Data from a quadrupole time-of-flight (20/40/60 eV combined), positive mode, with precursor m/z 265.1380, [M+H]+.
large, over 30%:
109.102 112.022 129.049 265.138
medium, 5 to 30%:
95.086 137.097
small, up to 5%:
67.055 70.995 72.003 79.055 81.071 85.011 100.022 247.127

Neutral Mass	264.1296
Candidate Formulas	C12H25O2PS (-2.1 ppm), C14H20N2OS (+4.1 ppm), C7H17FN8S (+10.0 ppm); 16 CHNOPSFCl formulas within 10 ppm
Formula	C14H20N2OS
Precursor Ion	C14H21N2OS+
Rdbe	6
Smiles	Cc1csc(CNC(=O)CC2CC3CCC2C3)n1
